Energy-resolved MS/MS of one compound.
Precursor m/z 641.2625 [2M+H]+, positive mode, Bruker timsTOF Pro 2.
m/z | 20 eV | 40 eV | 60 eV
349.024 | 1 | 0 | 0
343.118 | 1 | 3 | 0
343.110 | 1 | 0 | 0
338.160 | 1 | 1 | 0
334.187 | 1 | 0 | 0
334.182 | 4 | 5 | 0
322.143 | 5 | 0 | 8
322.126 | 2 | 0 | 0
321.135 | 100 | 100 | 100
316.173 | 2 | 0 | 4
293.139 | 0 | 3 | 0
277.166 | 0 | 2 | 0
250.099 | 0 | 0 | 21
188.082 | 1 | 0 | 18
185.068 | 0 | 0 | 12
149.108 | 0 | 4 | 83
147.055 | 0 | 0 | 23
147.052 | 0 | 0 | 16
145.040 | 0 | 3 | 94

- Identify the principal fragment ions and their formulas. 321.135 C18H17N4O2+, 250.099 C15H12N3O+, 149.108 C9H13N2+, 145.040 C8H5N2O+
- Predicted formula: C18H16N4O2
- SMILES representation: O=C1NCCN(C(=O)c2c[nH]c3ncccc23)C1c1ccccc1
